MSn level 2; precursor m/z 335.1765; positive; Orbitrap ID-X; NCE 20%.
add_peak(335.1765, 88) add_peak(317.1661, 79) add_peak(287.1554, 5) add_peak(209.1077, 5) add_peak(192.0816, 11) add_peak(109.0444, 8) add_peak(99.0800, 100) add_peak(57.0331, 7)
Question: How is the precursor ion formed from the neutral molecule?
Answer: [M+H]+
Question: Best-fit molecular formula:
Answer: C18H23FN2O3
Question: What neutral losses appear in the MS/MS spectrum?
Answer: H2O (water) to 317.1661
Question: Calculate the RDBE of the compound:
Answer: 8
Question: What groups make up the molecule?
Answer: amide; lactam; benzene ring; aryl fluoride
Question: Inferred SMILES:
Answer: CC1(C(=O)NC2CCN(Cc3ccc(F)cc3)C2=O)CCCOC1
